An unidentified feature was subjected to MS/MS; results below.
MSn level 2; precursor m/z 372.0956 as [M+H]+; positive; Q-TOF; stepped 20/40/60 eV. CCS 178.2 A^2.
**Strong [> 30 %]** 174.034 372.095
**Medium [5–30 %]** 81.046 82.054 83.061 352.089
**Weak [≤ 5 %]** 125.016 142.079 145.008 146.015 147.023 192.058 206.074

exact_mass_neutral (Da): 371.0871
What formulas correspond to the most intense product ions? 352.089 C16H19ClN3O2S+, 83.061 C4H7N2+, 82.054 C4H6N2+
What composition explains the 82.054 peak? C4H6N2+
Which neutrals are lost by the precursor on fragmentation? FH (hydrogen fluoride) to 352.089
Molecular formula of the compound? C16H19ClFN3O2S
What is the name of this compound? 4-[(4-chlorophenyl)methyl]-4-fluoro-1-[(1-methyl-1H-imidazol-4-yl)sulfonyl]piperidine
SMILES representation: Cn1cnc(S(=O)(=O)N2CCC(F)(Cc3ccc(Cl)cc3)CC2)c1
